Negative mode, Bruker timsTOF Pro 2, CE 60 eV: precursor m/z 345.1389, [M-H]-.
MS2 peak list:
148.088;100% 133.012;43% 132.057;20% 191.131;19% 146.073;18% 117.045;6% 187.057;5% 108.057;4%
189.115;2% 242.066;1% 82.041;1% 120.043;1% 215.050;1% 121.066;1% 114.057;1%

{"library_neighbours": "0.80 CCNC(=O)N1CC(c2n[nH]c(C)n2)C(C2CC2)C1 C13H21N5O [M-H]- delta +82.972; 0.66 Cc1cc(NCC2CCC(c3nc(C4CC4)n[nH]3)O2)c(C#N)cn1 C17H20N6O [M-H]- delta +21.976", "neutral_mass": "346.1463", "candidate_formulas": "C17H22N4O2S (-0.5 ppm), C12H17F3N8O (-4.5 ppm), C14H21ClF2N6 (-6.5 ppm), C9H23FN6O5S (+7.8 ppm); 68 CHNOPSFCl formulas within 10 ppm", "formula": "C17H22N4O2S", "smiles": "Cc1n[nH]c(C2CN(S(=O)(=O)Cc3ccccc3)CC2C2CC2)n1"}
